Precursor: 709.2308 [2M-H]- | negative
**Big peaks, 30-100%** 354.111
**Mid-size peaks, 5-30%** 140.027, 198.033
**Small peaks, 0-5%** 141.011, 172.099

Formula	C17H22ClNO5
Fragments	354.111 C17H21ClNO5-; 198.033 C9H9ClNO2-; 141.011 C7H6ClO-; 140.027 C7H7ClN-
Smiles	Cc1ccc(Cl)c(OCC(=O)NCC(C(=O)O)C2CCOCC2)c1
Name	3-[2-(2-chloro-5-methylphenoxy)acetamido]-2-(oxan-4-yl)propanoic acid
Instrument	Bruker timsTOF Pro 2
Collision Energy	stepped 20/40/60 eV
Ccs	256.0
